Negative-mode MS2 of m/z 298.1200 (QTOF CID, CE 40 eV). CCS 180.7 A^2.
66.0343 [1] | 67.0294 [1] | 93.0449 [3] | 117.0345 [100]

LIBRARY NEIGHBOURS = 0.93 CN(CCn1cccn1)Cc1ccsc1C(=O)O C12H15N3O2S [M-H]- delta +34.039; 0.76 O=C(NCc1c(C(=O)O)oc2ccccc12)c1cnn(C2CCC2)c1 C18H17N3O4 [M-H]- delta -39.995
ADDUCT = [M-H]-
FORMULA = C16H17N3O3
FRAGMENTS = 117.0345 C8H5O-
SMILES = CN(CCn1cccn1)Cc1c(C(=O)O)oc2ccccc12
